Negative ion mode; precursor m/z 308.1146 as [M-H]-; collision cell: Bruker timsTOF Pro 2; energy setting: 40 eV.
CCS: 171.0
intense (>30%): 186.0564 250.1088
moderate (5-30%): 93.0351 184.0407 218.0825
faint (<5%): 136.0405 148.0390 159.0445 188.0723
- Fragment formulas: 250.1088 C13H16NO4-, 218.0825 C12H12NO3-, 186.0564 C11H8NO2-
- What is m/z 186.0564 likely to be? C11H8NO2-
- what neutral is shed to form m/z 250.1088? C2H2O2
- Suggest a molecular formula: C15H19NO6
- What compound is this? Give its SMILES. COC1CN(C(=O)c2cccc(OCC(=O)O)c2)CC1OC
